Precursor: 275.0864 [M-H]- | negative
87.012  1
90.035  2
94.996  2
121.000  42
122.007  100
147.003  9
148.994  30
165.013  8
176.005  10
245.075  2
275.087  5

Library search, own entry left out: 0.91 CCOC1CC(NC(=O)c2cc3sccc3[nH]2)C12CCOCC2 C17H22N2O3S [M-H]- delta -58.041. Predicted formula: C14H16N2O2S. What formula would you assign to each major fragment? 176.005 C8H4N2OS-, 165.013 C7H5N2OS-, 148.994 C7H3NOS-, 147.003 C7H3N2S-, 122.007 C6H4NS-, 121.000 C6H3NS-. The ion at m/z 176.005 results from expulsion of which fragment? C6H11O. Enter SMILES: O=C(NC1CC12CCOCC2)c1cc2sccc2[nH]1. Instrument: Bruker timsTOF Pro 2. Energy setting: 40 eV. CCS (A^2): 168.4.
